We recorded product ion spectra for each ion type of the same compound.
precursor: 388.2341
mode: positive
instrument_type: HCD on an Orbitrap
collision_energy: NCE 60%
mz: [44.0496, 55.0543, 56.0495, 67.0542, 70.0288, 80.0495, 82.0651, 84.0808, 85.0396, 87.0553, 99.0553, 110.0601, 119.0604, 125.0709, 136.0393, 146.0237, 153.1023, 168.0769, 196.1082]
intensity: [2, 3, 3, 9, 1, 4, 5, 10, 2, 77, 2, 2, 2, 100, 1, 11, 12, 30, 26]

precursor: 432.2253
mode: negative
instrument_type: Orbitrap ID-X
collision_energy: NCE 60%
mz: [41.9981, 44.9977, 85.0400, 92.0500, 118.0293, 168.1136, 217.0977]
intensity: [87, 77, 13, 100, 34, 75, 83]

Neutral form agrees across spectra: 387.2268 from 388.2341 as [M+H]+, 387.2271 from 432.2253 as [M+HCOO]-.
1. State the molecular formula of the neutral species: C20H29N5O3
2. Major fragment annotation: from the [M+HCOO]- precursor, 217.0977 C12H13N2O2-; 168.1136 C8H14N3O-; 118.0293 C7H4NO-; 92.0500 C6H6N-; 41.9981 CNO-
3. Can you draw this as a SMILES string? CC(C)(C)NC(=O)c1cccc(NC(=O)N2CCC(N3CCNC3=O)CC2)c1
